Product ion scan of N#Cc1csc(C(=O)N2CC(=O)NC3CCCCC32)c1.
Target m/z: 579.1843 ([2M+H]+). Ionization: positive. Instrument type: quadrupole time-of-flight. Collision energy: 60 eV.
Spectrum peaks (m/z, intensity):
{79.055, 3} = C6H7+ | {81.070, 22} = C6H9+ | {98.097, 14} = C6H12N+ | {99.082, 5} | {110.096, 13} = C7H12N+ | {135.985, 100} = C6H2NOS+ | {137.107, 9} = C8H13N2+ | {153.012, 3} = C6H5N2OS+ | {245.075, 4} = C13H13N2OS+ | {262.101, 31} = C13H16N3OS+.
CCS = 236.3
